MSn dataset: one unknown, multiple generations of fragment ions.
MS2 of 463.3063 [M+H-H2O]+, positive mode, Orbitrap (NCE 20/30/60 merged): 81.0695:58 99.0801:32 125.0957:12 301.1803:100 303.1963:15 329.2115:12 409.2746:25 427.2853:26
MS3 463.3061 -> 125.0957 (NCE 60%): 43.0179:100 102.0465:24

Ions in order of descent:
C27H43O6+ -(C19H30O5)-> C8H13O+
formula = C27H44O7
np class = Terpenoids; Steroids
name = 20-HYDROXYECDYSONE
smiles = CC(C)(O)CCC(O)C(C)(O)C1CCC2(O)C3=CC(=O)C4CC(O)C(O)CC4(C)C3CCC12C
